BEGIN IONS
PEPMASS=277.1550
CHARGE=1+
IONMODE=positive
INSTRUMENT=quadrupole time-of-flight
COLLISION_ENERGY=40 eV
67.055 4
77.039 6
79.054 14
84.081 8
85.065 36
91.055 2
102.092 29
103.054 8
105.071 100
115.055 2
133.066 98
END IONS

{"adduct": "[M+H]+", "candidate_formulas": "C15H20N2O3 (+1.2 ppm), C12H21FN2O4 (-2.9 ppm), C10H20F4N2O2 (+5.9 ppm), C8H17FN8O2 (+6.8 ppm), C15H23ClF2 (+7.6 ppm); 13 CHNOPSFCl formulas within 10 ppm", "formula": "C15H20N2O3", "diagnostic_ions": "77.039 = phenyl", "name": "1-(3,4-dihydro-2H-1-benzopyran-4-yl)-3-[(oxolan-2-yl)methyl]urea", "smiles": "O=C(NCC1CCCO1)NC1CCOc2ccccc21"}
